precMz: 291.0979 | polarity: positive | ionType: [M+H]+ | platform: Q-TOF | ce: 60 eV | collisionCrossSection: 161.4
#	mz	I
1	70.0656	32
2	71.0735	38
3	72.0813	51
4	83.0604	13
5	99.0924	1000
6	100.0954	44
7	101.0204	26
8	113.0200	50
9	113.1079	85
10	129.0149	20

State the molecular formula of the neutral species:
C12H16F2N2O2S
Report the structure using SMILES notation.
CC1CN(S(=O)(=O)c2ccc(F)cc2F)CC(C)N1
